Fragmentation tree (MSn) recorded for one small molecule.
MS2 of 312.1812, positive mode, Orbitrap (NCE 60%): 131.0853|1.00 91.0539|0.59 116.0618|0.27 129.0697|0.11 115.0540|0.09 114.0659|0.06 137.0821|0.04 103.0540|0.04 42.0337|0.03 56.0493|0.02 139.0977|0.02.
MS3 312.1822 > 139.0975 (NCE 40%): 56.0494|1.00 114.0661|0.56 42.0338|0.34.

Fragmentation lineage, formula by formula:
C17H22N5O+ -(C11H11NO)-> C6H11N4+
Adduct	[M+H-H2O]+
Formula	C17H23N5O2
Smiles	c1(C)nc2n(n1)CCN(C(=O)NCc1ccc(C(C)(C)O)cc1)C2
